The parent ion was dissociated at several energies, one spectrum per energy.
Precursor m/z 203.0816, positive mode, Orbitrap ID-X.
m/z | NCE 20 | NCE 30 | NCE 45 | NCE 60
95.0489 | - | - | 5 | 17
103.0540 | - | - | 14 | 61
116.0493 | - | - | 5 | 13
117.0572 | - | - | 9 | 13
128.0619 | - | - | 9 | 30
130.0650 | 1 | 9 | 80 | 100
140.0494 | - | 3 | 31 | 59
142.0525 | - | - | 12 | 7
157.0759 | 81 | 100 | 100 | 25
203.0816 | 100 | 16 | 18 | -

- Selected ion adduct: [M+H]+
- Can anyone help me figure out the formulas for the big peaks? 157.0759 C10H9N2+, 142.0525 C9H6N2+, 140.0494 C10H6N+
- Candidate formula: C11H10N2O2
- Elucidated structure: O=C(O)Cc1cn[nH]c1-c1ccccc1
- So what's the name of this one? 3-(Phenyl)-1H-pyrazole-4-acetic acid
